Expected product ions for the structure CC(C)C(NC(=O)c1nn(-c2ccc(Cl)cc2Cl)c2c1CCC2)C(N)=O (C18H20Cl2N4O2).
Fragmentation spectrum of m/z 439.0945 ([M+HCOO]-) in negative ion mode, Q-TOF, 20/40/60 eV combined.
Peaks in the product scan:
n,Ion m/z,Relative
1,179.0617,0.10
2,251.0142,0.97
3,393.0899,1.00
Ion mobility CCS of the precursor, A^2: 276.3
